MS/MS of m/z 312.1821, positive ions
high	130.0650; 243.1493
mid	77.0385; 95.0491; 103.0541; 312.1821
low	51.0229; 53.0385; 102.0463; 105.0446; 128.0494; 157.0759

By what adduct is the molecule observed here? [M+H]+. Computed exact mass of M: 311.1746. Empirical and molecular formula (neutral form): C17H21N5O. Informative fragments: 77.0385 = phenyl. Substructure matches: amide, benzene ring, indole. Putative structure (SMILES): CC(C)C(Cn1ccnn1)NC(=O)Cn1ccc2ccccc21. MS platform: Orbitrap ID-X, MSn scans merged into one pseudo-MS2. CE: merged NCE 15/20/30/40/60.
